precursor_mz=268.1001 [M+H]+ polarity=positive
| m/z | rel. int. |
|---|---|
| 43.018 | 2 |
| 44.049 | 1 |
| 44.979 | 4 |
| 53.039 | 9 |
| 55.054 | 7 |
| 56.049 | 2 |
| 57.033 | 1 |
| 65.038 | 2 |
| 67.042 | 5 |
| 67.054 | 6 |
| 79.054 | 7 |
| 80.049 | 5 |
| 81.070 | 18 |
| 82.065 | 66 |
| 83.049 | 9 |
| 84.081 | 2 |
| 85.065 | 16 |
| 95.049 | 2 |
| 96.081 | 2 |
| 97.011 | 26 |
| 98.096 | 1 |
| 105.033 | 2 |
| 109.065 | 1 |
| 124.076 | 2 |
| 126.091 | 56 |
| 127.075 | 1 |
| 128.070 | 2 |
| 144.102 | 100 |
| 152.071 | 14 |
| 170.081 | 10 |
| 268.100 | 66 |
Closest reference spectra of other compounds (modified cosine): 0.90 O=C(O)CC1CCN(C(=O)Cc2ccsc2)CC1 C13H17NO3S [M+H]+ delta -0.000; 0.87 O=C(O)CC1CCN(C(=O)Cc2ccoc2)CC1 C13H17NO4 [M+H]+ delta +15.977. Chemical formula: C13H17NO3S. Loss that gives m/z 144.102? C6H4OS. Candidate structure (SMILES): O=C(O)CC1CCN(C(=O)Cc2cccs2)CC1. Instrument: Orbitrap ID-X, MSn scans merged into one pseudo-MS2. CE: merged NCE 20/30/40/60.
